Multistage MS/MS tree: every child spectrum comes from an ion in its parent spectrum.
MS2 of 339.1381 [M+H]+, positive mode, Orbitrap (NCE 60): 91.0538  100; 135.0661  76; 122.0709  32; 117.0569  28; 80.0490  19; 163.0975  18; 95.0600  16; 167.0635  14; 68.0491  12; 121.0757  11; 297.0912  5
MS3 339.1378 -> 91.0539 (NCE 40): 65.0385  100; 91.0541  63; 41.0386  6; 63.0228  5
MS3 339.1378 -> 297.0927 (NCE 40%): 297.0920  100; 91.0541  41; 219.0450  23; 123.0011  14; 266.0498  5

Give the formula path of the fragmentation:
C17H19N6S+ -(C10H12N6S)-> C7H7+
C17H19N6S+ -(C3H6)-> C14H13N6S+
Molecular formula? C17H18N6S. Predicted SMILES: CCCc1cc(-c2nn3c(Cc4ccccc4)nnc3s2)n(C)n1.
